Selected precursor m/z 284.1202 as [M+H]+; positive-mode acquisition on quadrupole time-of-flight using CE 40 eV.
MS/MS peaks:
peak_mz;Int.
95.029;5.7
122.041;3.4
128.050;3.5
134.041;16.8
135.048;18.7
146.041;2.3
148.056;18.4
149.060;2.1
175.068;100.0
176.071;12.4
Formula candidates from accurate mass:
C13H15F2N3O2 (-1.1 ppm), C16H14FN3O (+2.9 ppm), C10H16F3N3O3 (-5.1 ppm), C19H13N3 (+7.0 ppm), C9H11F2N9 (+8.4 ppm); 21 CHNOPSFCl formulas within 10 ppm
Based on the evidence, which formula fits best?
C16H14FN3O
Assign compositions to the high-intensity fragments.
175.068 C10H8FN2+; 95.029 C6H4F+
Compound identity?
1-{[1-(3-fluorophenyl)-1H-pyrazol-3-yl]methyl}-4-methyl-1,2-dihydropyridin-2-one
Candidate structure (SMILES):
Cc1ccn(Cc2ccn(-c3cccc(F)c3)n2)c(=O)c1
